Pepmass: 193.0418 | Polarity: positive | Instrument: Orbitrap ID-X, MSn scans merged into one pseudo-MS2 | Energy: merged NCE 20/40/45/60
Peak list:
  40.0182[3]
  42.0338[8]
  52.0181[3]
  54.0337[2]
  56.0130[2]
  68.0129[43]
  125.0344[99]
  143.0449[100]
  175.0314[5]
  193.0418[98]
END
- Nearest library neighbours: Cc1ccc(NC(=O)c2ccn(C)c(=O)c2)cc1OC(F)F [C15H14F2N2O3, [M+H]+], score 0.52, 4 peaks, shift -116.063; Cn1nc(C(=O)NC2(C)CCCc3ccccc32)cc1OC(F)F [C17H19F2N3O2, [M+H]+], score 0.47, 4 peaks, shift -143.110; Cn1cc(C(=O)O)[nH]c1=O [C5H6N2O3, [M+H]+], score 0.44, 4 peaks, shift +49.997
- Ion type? [M+H]+
- Formulas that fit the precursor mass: C6H6F2N2O3 (-0.7 ppm), C11H9ClO (+1.7 ppm), C10H9O2P (+2.6 ppm), C7H10FO3P (-3.3 ppm); 5 CHNOPSFCl formulas within 5 ppm
- Proposed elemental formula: C6H6F2N2O3
- MS2 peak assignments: 175.0314 C6H5F2N2O2+; 143.0449 C5H7N2O3+; 125.0344 C5H5N2O2+
- Enter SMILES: Cn1nc(C(=O)O)cc1OC(F)F
